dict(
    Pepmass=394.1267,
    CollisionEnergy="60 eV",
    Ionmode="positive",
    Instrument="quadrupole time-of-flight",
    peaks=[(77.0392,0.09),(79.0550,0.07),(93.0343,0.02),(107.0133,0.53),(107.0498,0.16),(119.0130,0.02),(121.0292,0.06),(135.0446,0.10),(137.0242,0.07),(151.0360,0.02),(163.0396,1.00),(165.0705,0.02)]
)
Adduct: [M+H]+
Neutral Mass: 393.1188
Precursor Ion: C20H19F3NO4+
Formula: C20H18F3NO4
Rdbe: 11
Smiles: O=C(c1cccc2c1OCCO2)N1CCOC(c2ccc(C(F)(F)F)cc2)C1
